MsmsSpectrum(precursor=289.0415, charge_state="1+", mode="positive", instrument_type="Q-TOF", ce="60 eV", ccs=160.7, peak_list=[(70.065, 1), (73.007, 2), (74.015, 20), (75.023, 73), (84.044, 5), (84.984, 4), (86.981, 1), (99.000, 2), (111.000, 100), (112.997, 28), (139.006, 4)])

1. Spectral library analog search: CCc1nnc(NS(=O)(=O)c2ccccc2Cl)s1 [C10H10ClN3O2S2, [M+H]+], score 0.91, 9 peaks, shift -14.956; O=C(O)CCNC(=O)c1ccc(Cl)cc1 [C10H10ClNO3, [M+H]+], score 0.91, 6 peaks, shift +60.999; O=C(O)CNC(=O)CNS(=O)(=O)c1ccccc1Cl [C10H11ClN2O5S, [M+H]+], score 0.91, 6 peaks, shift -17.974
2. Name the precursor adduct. [M+H]+
3. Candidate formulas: C10H10F5O2P (+1.3 ppm), C11H13ClN2O3S (+2.4 ppm), C13H14Cl2O3 (+7.7 ppm), C14H9FN2O2S (-9.2 ppm); 58 CHNOPSFCl formulas within 10 ppm
4. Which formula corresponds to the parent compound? C11H13ClN2O3S
5. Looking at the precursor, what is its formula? C11H14ClN2O3S+
6. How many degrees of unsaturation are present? 6
7. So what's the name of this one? 2-chloro-N-[(5-oxopyrrolidin-2-yl)methyl]benzene-1-sulfonamide
8. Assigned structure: O=C1CCC(CNS(=O)(=O)c2ccccc2Cl)N1
